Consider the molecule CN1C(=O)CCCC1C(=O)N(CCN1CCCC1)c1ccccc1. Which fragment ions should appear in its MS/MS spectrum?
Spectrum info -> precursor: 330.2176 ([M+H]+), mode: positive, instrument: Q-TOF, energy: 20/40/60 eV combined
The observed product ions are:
84.081, 113 <C5H10N+>
98.096, 48 <C6H12N+>
112.076, 483 <C6H10NO+>
118.065, 54 <C8H8N+>
120.081, 385 <C8H10N+>
148.076, 999 <C9H10NO+>
259.145, 482 <C15H19N2O2+>
330.218, 598 <C19H28N3O2+>
CCS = 180.0
